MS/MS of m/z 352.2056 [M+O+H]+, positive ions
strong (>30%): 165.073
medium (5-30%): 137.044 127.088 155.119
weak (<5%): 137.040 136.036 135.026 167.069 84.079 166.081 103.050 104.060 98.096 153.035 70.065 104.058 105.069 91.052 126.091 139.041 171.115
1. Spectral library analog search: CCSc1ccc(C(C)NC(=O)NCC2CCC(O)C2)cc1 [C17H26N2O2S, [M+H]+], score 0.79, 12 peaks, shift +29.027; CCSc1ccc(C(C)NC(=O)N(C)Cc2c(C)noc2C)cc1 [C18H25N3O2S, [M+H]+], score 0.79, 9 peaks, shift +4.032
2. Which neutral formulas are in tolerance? C18H29N3OS (+0.8 ppm), C16H34NO2PS (-4.1 ppm), C20H27F2NO (-7.9 ppm), C8H24F3N9O2 (+8.7 ppm); 20 CHNOPSFCl formulas within 10 ppm
3. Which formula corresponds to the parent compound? C18H29N3OS
4. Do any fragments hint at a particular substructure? 70.065 = pyrrolinium (proline/pyrrolidine immonium)
5. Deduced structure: CCSc1ccc(C(C)NC(=O)N2CCC(CN(C)C)C2)cc1
6. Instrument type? Bruker timsTOF Pro 2
7. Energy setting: 40 eV
8. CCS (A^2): 181.4
